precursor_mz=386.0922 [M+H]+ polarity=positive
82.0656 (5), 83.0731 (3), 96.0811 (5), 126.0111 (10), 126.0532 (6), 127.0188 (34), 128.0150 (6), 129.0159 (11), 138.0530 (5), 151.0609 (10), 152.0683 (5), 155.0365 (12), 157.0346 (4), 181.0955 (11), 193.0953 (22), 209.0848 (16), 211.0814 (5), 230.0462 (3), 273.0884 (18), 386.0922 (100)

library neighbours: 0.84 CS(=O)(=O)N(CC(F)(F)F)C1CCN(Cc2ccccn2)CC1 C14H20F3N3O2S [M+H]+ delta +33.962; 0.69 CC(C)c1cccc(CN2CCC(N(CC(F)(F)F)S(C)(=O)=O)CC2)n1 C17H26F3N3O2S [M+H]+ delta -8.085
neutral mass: 385.0839
candidate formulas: C17H21ClNO5P (+0.9 ppm), C12H19NO13 (-1.9 ppm), C14H19ClF3N3O2S (+2.8 ppm), C20H11F4N3O (+2.9 ppm); 156 CHNOPSFCl formulas within 10 ppm
formula: C14H19ClF3N3O2S
groups: tertiary amine, sulfonamide, pyridine, piperidine, trifluoromethyl, aryl chloride
smiles: CS(=O)(=O)N(CC(F)(F)F)C1CCN(Cc2ncccc2Cl)CC1
instrument: Bruker timsTOF Pro 2
collision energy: stepped 20/40/60 eV
ccs: 181.3
